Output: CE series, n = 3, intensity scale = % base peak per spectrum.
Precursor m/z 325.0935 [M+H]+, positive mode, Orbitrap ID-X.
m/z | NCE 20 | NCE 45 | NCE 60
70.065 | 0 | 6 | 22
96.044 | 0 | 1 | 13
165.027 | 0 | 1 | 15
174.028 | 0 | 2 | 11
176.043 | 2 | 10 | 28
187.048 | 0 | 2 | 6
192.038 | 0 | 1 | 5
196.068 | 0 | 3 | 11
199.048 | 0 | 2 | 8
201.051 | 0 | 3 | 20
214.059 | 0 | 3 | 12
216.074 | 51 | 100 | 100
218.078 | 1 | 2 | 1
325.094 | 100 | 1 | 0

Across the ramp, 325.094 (C11H16F3N4O2S+) is the base peak at the low end and 216.074 (C9H9F3N3+) at the high end.
formula	C11H15F3N4O2S
smiles	CN(C1CCN(c2nccc(C(F)(F)F)n2)C1)S(C)(=O)=O
